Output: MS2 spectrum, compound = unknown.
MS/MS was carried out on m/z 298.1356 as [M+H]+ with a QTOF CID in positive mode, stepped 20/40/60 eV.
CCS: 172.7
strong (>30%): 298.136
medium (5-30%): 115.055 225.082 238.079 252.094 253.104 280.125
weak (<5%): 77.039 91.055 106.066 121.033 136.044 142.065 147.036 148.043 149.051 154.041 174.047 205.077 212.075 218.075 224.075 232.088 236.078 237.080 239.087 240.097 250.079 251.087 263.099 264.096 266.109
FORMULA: C17H16FN3O
NAME: 3-{3-[(8-fluoroquinazolin-4-yl)amino]phenyl}propan-1-ol
SMILES: OCCCc1cccc(Nc2ncnc3c(F)cccc23)c1
